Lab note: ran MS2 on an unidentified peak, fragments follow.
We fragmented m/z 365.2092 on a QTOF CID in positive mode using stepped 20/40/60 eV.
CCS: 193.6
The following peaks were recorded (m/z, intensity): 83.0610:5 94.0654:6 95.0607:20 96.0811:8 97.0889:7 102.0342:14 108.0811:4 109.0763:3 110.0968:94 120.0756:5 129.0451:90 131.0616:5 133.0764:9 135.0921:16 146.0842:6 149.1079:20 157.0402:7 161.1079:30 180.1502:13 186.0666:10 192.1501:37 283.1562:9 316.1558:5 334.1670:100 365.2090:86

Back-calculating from [M+H]+, 365.2092 - 1.0073 yields a neutral mass of 364.2019 Da.
Within 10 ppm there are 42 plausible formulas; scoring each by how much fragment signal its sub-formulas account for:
C17H25FN6O2 -1.0 ppm, 77%
C20H24N6O +2.1 ppm, 97%
C20H32N2S2 +3.4 ppm, 84%
C17H28N6OS -7.2 ppm, 76%
C20H32N2S2 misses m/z 192.1501; C20H24N6O gets it as C11H18N3+.
C20H24N6O is favoured by the fragmentation data (+2.1 ppm; RDBE 12).
Fragments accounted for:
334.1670 C19H20N5O+, loss of methylamine (CH5N)
192.1501 C11H18N3+, loss of C9H7N3O
161.1079 C10H13N2+, loss of C10H12N4O
129.0451 C8H5N2+, loss of C12H20N4O
110.0968 C7H12N+, loss of C13H13N5O
Substructure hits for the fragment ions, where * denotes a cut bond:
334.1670 *CCCC(CNC(=O)c1cnc2ccccc2n1)C(*)c1ccnn1C
192.1501 *CC1CCCN(C)C1c1ccnn1C
129.0451 *c1cnc2ccccc2n1
110.0968 *CC1CCCN(C)C1*
Conclusion: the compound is CN1CCCC(CNC(=O)c2cnc3ccccc3n2)C1c1ccnn1C, formula C20H24N6O.
